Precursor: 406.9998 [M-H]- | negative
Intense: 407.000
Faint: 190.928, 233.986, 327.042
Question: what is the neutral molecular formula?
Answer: C16H12N2O7S2
Question: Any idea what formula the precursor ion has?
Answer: C16H11N2O7S2-
Question: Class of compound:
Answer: Naphthalene sulfonic acids and derivatives
Question: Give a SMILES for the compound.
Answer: O=S(=O)(O)c1ccc(N=Nc2c(O)ccc3cc(S(=O)(=O)O)ccc23)cc1
Question: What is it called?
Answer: Food Yellow 3 free acid
Question: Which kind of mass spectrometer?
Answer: Orbitrap ID-X
Question: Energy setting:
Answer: NCE 20
